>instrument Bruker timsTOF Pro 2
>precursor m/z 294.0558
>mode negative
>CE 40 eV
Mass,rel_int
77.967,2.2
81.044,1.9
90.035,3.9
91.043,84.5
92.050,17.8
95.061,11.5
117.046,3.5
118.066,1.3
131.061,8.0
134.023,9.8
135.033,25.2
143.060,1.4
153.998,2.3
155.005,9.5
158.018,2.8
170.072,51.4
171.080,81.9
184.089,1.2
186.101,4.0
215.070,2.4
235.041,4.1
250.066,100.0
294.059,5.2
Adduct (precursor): [M-H]-. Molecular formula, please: C12H13N3O4S. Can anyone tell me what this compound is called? 4-(1,2-dimethyl-1H-imidazole-4-sulfonamido)benzoic acid. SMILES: Cc1nc(S(=O)(=O)Nc2ccc(C(=O)O)cc2)cn1C.
